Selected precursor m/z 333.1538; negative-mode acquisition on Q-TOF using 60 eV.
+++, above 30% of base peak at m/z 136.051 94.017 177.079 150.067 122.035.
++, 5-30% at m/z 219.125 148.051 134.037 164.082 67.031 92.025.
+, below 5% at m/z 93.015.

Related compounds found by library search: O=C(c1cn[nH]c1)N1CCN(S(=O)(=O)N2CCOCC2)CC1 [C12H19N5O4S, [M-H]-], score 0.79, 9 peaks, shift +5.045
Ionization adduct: [M-H]-
Give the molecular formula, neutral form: C17H20F2N4O
Q: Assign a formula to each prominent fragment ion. 177.079 C8H9N4O-; 150.067 C7H8N3O-; 136.051 C6H6N3O-; 122.035 C5H4N3O-; 94.017 C4H2N2O-
Double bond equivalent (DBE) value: 9
Putative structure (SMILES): CCC(c1ccc(F)cc1F)N1CCN(C(=O)c2cn[nH]c2)CC1
Name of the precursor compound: 1-[1-(2,4-difluorophenyl)propyl]-4-(1H-pyrazole-4-carbonyl)piperazine
